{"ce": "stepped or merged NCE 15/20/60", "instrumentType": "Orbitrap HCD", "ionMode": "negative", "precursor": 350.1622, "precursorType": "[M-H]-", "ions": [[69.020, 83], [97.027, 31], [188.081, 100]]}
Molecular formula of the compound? C19H21N5O2. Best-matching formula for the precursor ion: C19H20N5O2-. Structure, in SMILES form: COc1ccc(CCNC(=O)C(Cc2ccccc2)n2cnnn2)cc1.
